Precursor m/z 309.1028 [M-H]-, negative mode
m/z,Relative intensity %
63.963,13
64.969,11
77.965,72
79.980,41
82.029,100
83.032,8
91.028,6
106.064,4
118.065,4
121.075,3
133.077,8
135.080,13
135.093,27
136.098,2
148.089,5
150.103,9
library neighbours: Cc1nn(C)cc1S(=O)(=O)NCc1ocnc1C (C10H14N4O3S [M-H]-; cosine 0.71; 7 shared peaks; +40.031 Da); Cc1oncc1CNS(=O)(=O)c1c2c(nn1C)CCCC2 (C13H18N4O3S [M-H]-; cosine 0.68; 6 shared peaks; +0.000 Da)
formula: C13H18N4O3S
smiles: Cc1ncoc1CNS(=O)(=O)c1c2c(nn1C)CCCC2
name: 2-methyl-N-[(4-methyl-1,3-oxazol-5-yl)methyl]-4,5,6,7-tetrahydro-2H-indazole-3-sulfonamide
instrument: Bruker timsTOF Pro 2
collision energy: 60 eV
ccs: 180.2
